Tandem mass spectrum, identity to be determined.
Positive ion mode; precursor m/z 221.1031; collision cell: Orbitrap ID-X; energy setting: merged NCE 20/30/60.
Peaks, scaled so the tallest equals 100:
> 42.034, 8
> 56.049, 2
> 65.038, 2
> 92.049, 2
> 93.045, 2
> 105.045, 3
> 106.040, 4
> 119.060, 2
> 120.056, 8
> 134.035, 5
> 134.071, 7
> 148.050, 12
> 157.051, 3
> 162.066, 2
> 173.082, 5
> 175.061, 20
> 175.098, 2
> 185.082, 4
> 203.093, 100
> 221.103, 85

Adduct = [M+H]+
Formula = C10H12N4O2
Smiles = CCn1cc(-c2nn(C)cc2C(=O)O)cn1
